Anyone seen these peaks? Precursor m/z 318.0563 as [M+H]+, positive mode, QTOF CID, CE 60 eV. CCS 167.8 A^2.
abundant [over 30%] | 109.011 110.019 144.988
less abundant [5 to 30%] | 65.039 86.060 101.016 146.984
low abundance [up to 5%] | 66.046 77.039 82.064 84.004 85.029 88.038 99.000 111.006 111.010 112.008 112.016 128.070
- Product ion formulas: 144.988 C6H6ClS+; 110.019 C6H6S+; 109.011 C6H5S+
- Which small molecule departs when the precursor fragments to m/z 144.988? C7H11NO4
- Which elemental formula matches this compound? C13H16ClNO4S
- What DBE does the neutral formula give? 6
- Identify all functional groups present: carboxylic acid, amide, morpholine, thiophene, aryl chloride
- What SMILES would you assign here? CC(C(=O)N1CCOC(CC(=O)O)C1)c1ccc(Cl)s1
